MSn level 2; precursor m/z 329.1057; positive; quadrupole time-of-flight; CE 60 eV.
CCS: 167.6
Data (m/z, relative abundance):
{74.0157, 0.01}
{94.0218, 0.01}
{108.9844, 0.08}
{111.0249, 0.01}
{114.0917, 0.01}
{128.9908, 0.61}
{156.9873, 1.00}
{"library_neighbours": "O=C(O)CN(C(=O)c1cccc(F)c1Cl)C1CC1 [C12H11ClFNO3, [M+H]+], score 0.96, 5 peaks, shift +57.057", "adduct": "[M+H]+", "formula": "C15H18ClFN2O3", "fragments": "128.9908 C6H3ClF+; 108.9844 C6H2Cl+", "smiles": "Clc1cc(F)ccc1C(=O)N1CCCC1(COC)C(=O)NC", "name": "1-(2-chloro-4-fluorobenzoyl)-2-(methoxymethyl)-N-methylpyrrolidine-2-carboxamide"}
